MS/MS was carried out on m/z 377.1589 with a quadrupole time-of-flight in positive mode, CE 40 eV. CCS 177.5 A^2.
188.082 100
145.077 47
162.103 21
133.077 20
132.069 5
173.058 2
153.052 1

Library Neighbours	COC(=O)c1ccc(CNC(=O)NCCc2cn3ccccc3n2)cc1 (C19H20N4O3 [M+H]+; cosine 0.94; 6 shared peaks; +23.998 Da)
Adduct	[M+H]+
Formula	C19H19F3N4O
Fragments	188.082 C10H10N3O+, 162.103 C9H12N3+, 145.077 C9H9N2+, 132.069 C8H8N2+
Smiles	CC(NC(=O)NCCc1cn2ccccc2n1)c1cccc(C(F)(F)F)c1
